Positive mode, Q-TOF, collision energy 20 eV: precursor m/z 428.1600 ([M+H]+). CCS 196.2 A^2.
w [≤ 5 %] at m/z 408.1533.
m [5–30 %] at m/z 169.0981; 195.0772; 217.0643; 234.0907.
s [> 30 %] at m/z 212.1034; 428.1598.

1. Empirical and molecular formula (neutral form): C20H21F4N3O3
2. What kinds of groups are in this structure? urea; benzene ring; trifluoromethyl; aryl fluoride
3. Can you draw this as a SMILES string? O=C(NCC1(c2cc(F)cc(C(F)(F)F)c2)CC1)Nc1cc(C2CCOCC2)on1
4. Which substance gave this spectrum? 3-({1-[3-fluoro-5-(trifluoromethyl)phenyl]cyclopropyl}methyl)-1-[5-(oxan-4-yl)-1,2-oxazol-3-yl]urea
